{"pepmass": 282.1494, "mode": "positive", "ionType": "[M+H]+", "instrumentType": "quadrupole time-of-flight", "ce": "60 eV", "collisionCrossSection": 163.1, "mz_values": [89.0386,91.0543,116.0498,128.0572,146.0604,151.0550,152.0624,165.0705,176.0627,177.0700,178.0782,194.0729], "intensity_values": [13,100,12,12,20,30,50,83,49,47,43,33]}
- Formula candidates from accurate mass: C18H19NO2 (+1.9 ppm), C8H17F2N7O2 (+3.4 ppm), C13H19F4NO (+6.6 ppm), C11H16FN7O (+7.4 ppm); 17 CHNOPSFCl formulas within 10 ppm
- What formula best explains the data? C18H19NO2
- State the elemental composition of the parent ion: C18H20NO2+
- Annotate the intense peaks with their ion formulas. 194.0729 C14H10O+; 178.0782 C14H10+; 177.0700 C14H9+; 176.0627 C14H8+; 165.0705 C13H9+; 146.0604 C9H8NO+; 91.0543 C7H7+; 89.0386 C7H5+
- Can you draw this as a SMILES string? O=C(c1ccccc1Cc1ccccc1)N1CC(CO)C1
